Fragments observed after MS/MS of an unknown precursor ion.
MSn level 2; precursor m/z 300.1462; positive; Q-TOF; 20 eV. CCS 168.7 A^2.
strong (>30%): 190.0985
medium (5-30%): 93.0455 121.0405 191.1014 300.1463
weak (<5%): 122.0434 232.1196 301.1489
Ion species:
[M+H]+
Q: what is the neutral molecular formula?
C15H17N5O2
What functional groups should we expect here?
amide; pyrrolidine
Propose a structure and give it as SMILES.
Cc1cnc(C(=O)N2CCCC2c2noc(C3CC3)n2)cn1
Exam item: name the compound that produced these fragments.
2-[2-(5-cyclopropyl-1,2,4-oxadiazol-3-yl)pyrrolidine-1-carbonyl]-5-methylpyrazine
